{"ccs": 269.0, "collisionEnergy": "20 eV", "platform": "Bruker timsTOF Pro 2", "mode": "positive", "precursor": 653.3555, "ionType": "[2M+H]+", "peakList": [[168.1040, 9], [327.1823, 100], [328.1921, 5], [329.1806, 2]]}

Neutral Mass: 326.1743
Formula: C18H22N4O2
Precursor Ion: C36H45N8O4+
Smiles: O=C(CCNC(=O)C1CCCC1)Nc1cccc(-c2ccn[nH]2)c1
Name: 3-(cyclopentylformamido)-N-[3-(1H-pyrazol-5-yl)phenyl]propanamide
